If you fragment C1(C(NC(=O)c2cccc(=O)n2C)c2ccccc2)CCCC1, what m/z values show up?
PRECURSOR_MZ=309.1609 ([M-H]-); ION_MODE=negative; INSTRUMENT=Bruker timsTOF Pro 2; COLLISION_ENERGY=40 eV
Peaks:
80.027	6
80.051	3	C5H6N-
81.035	6
108.046	100	C6H6NO-
